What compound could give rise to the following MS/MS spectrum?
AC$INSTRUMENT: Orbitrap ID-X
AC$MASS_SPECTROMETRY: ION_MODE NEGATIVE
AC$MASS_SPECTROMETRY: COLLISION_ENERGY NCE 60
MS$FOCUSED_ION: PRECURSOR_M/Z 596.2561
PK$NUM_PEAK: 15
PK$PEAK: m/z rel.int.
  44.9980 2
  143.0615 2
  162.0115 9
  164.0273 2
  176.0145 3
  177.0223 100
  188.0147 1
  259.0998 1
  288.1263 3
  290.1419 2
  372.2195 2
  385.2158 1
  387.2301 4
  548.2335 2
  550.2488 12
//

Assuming [M+HCOO]-, subtracting the adduct gives 596.2561 - 44.9982 = 551.2579 Da for the neutral.
Accurate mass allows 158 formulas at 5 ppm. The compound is C31H39Cl2N5 (-0.6 ppm, 14 rings plus double bonds).
Assigned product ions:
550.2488 C31H38Cl2N5-, loss of formic acid from the adduct (CH2O2)
177.0223 C9H6ClN2-, loss of C23H34ClN3O2
162.0115 C9H5ClN-, loss of C23H35ClN4O2
Spectrum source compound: CN(CCCCCCNc1ccnc2cc(Cl)ccc12)CCCCCCNc1ccnc2cc(Cl)ccc12, C31H39Cl2N5.
